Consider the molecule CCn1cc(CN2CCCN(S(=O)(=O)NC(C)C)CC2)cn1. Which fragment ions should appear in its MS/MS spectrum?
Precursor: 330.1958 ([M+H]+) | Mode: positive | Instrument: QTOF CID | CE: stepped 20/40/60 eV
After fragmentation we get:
81.046 (Intensität 0.29), 109.077 (Intensität 1.00), 209.177 (Intensität 0.05), 330.197 (Intensität 0.10).
